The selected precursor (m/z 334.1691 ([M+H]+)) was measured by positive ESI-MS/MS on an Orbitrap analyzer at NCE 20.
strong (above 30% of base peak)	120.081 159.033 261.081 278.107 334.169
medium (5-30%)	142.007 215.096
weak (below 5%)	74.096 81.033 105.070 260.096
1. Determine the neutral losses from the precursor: C4H8 (butene) to 278.107
2. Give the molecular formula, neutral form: C16H23N5OS
3. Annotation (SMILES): Cc1ccc(CNn2cnnc2SCC(=O)NC(C)(C)C)cc1
